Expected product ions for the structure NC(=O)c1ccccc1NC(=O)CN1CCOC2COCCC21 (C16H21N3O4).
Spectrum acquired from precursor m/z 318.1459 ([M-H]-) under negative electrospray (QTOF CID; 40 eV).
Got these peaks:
92.0510 4 C6H6N-
117.0453 100 C7H5N2-
135.0560 40 C7H7N2O-
158.0483 3 C9H6N2O-
186.0678 4 C10H8N3O-
240.1145 2 C14H14N3O-
300.1368 22 C16H18N3O3-
